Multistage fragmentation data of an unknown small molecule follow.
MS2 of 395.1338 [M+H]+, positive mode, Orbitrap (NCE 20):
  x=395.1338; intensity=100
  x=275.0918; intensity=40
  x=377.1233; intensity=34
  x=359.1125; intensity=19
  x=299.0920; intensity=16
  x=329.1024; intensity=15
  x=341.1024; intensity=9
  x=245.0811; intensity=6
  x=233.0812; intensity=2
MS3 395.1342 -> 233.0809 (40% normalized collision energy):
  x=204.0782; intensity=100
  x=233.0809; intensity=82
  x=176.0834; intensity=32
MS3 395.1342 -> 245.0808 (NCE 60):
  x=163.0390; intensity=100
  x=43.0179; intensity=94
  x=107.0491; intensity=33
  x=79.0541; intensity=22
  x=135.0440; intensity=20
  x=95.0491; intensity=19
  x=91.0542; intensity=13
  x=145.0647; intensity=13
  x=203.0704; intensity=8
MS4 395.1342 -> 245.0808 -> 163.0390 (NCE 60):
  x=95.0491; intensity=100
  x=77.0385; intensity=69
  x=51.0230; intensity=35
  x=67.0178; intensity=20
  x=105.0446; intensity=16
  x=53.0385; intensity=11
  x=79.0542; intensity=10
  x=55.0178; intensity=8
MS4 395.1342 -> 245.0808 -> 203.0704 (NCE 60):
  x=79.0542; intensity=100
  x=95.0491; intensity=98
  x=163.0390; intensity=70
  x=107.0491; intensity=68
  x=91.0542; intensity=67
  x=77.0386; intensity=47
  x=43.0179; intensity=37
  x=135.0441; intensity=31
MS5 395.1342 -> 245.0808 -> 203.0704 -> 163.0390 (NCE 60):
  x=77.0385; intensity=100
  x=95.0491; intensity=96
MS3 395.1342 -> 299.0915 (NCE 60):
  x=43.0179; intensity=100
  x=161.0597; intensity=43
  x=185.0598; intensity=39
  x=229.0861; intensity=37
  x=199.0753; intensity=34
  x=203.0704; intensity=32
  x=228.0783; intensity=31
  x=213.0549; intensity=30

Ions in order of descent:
C19H23O9+ -(C6H10O5)-> C13H13O4+
C19H23O9+ -(C5H10O5)-> C14H13O4+ -(C2H2O)-> C12H11O3+ -(C3H4)-> C9H7O3+
C19H23O9+ -(C2H8O4)-> C17H15O5+
Q: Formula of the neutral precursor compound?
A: C19H22O9
Q: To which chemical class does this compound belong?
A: Organic oxygen compounds > Organooxygen compounds > Carbohydrates and carbohydrate conjugates
Q: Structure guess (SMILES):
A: CC(=O)Cc1cc(=O)c2c(C)cc(O)c(C3OC(CO)C(O)C(O)C3O)c2o1
Q: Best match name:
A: Aloeresin B
